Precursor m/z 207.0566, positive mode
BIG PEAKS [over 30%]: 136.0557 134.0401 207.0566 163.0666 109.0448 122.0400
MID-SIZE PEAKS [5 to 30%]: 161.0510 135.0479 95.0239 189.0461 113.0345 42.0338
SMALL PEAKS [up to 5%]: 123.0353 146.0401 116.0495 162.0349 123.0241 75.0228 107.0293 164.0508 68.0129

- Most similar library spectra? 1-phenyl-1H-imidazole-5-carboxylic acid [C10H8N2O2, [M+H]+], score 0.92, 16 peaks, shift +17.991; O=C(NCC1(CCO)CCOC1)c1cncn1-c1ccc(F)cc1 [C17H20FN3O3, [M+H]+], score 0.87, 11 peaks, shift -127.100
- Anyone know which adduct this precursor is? [M+H]+
- Write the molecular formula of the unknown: C10H7FN2O2
- Compound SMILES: O=C(O)c1cncn1-c1ccc(F)cc1
- Which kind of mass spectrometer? Orbitrap ID-X
- Collision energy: NCE 45
